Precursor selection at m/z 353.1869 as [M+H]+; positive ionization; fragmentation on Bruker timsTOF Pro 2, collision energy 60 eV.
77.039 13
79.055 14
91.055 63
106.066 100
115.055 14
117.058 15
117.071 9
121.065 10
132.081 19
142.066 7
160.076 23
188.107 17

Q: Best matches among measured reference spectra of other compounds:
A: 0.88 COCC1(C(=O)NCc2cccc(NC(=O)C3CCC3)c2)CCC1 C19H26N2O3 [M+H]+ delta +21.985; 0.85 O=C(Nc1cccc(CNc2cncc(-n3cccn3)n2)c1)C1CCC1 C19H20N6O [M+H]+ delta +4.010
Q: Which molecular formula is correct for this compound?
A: C21H24N2O3
Q: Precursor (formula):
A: C21H25N2O3+
Q: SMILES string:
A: N(C(=O)C1CCC1)c1cccc(CNC(=O)Cc2ccccc2OC)c1
